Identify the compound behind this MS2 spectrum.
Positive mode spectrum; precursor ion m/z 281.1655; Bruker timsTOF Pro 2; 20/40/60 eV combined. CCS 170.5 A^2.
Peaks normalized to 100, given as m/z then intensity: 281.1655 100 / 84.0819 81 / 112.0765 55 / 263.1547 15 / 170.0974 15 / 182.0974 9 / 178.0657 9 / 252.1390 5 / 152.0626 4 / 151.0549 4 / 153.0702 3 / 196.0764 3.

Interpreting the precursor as [M+H]+ gives M = 281.1655 - 1.0073, i.e. 280.1582 Da.
14 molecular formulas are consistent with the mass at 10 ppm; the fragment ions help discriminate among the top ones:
C15H21FN2O2 -1.7 ppm, 37%
C18H20N2O +2.4 ppm, 60%
C8H18F2N8O +3.8 ppm, 58%
C10H24N4O3S +4.7 ppm, 60%
Coverage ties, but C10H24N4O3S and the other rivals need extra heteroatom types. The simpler C18H20N2O is right (+2.4 ppm; RDBE 10).
Assigned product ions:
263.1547 C18H19N2+, loss of water (H2O)
252.1390 C17H18NO+, loss of CH3N
182.0974 C13H12N+, loss of C5H9NO
178.0657 C13H8N+, loss of C5H13NO
170.0974 C12H12N+, loss of C6H9NO
112.0765 C6H10NO+, loss of C12H11N
84.0819 C5H10N+, loss of C13H11NO; tetrahydropyridinium (piperidine type)
These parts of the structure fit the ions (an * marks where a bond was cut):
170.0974 *Nc1ccccc1-c1ccccc1
112.0765 *C(=O)C1CCCNC1
84.0819 *C1CCCNC1
Verdict: c1ccc(NC(=O)C2CCCNC2)c(-c2ccccc2)c1 (formula C18H20N2O).
